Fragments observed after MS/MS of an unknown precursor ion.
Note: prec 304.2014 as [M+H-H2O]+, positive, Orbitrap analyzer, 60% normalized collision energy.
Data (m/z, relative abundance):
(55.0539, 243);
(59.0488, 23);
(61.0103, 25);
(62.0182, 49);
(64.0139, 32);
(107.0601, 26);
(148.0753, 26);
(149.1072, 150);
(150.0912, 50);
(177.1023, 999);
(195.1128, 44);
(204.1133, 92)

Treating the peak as [M+H-H2O]+ leaves a neutral of 304.2014 + 17.0033 = 321.2047 Da.
Formula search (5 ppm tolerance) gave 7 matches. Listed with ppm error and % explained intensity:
C12H28ClN7O +0.9 ppm, 80%
C17H27N3O3 -1.7 ppm, 94%
C10H24FN9O2 +3.1 ppm, 33%
Top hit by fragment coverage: C17H27N3O3 [-1.7 ppm, RDBE 6]
The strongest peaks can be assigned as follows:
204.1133 C11H14N3O+, loss of C6H12O
177.1023 C10H13N2O+, loss of C7H13NO
149.1072 C9H13N2+, loss of C8H13NO2
55.0539 C4H7+, loss of C13H19N3O2
Substructures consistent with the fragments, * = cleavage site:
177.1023 *Cn1nc2c(cc1=O)CCCCC2
55.0539 *C(C)CC
Conclusion: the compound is c1c2c(nn(CC(=O)NC(CO)C(C)CC)c1=O)CCCCC2, formula C17H27N3O3.
